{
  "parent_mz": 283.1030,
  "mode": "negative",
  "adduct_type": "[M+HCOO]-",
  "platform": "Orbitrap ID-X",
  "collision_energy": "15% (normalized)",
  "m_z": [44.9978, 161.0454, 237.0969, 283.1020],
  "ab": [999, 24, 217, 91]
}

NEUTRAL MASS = 238.1053
FORMULA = C9H18O7
FRAGMENTS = 237.0969 C9H17O7-; 44.9978 CHO2-
NAME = 2-Hydroxypropyl beta-D-glucopyranoside
SMILES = CC(O)COC1OC(CO)C(O)C(O)C1O
